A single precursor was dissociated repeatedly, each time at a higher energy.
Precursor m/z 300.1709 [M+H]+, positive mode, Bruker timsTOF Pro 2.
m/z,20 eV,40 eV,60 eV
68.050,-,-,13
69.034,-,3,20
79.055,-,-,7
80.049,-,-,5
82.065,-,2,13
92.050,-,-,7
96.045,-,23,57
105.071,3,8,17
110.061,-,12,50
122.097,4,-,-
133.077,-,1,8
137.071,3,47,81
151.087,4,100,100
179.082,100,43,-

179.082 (C9H11N2O2+) rules the low-energy spectrum, and 151.087 (C8H11N2O+) rules the high-energy one.
- Which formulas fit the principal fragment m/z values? 179.082 C9H11N2O2+, 151.087 C8H11N2O+, 137.071 C7H9N2O+, 105.071 C8H9+, 96.045 C5H6NO+, 82.065 C5H8N+, 69.034 C4H5O+, 68.050 C4H6N+
- Formula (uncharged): C17H21N3O2
- Suggested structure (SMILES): Cc1nc(C)c(CCC(=O)NCCc2ccccc2)c(=O)[nH]1
- Library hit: 3-(2,4-dimethyl-6-oxo-1,6-dihydropyrimidin-5-yl)-N-(2-phenylethyl)propanamide
